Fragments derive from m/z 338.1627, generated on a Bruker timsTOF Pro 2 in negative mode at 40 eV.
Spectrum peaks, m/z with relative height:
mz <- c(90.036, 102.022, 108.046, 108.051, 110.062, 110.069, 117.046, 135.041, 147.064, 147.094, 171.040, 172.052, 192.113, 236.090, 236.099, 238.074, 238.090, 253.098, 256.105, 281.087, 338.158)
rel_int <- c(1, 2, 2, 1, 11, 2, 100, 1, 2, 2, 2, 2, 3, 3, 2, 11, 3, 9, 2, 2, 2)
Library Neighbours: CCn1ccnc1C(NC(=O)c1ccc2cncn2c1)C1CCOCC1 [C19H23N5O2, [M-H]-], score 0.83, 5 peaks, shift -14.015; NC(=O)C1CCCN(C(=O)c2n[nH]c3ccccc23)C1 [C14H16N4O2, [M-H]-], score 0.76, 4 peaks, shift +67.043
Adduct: [M-H]-
Candidate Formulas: C18H21N5O2 (+1.3 ppm), C13H24F3N5S (-1.4 ppm), C11H26N5O5P (+8.3 ppm), C15H31ClNO3P (-8.9 ppm); 33 CHNOPSFCl formulas within 10 ppm
Formula: C18H21N5O2
Smiles: Cn1ccnc1C(NC(=O)c1ccc2nccn2c1)C1CCOCC1
